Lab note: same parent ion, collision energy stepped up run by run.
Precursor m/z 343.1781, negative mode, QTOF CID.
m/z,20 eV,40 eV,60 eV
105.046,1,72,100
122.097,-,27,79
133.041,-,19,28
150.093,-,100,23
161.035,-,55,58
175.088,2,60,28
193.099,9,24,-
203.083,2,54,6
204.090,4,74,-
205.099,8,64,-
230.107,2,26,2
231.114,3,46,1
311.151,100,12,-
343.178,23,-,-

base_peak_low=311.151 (C17H19N4O2-); base_peak_high=105.046 (C6H5N2-)
- Adduct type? [M-H]-
- What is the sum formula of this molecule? C18H24N4O3
- Predicted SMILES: COC1CC(c2ncc[nH]2)N(C(=O)c2cc(O)nc(CC(C)C)c2)C1
